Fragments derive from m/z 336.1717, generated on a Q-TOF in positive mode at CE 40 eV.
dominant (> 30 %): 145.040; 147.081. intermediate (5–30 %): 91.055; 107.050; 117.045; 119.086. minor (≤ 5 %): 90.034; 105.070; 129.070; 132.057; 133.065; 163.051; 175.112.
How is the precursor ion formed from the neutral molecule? [M+H]+. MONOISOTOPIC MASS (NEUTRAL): 335.1634. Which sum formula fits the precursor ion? C20H22N3O2+. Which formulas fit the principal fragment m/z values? 147.081 C10H11O+, 145.040 C8H5N2O+, 119.086 C9H11+, 117.045 C7H5N2+, 107.050 C7H7O+. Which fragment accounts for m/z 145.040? C8H5N2O+. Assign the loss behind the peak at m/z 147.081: C10H11N3O. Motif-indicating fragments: 91.055 = benzyl/tropylium. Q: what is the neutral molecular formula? C20H21N3O2. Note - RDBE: 12. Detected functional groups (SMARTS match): amide; benzene ring; pyridine; pyrrolidine; imidazole. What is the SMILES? CCOc1ccc(C2CCCN2C(=O)c2cn3ccccc3n2)cc1.
